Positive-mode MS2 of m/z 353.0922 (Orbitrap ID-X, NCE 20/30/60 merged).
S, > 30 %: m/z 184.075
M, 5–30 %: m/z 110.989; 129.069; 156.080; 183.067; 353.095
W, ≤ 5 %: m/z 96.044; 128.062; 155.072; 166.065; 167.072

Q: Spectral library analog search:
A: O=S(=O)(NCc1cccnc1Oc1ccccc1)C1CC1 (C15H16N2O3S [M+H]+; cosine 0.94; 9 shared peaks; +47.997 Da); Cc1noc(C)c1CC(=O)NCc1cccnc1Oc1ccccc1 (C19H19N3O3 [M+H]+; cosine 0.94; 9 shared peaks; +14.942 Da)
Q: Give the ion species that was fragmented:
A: [M+Na]+
Q: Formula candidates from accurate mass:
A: C11H21Cl2FN4O2 (+1.3 ppm), C10H15FN8O2S (+2.1 ppm), C17H18N2O3S (-2.5 ppm); 40 CHNOPSFCl formulas within 5 ppm
Q: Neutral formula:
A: C17H18N2O3S
Q: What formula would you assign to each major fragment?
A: 129.069 C10H9+, 128.062 C10H8+
Q: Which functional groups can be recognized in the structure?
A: benzene ring, pyrazole
Q: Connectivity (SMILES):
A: c1(OCCCC)ccc2cc(S(=O)(=O)n3cccn3)ccc2c1
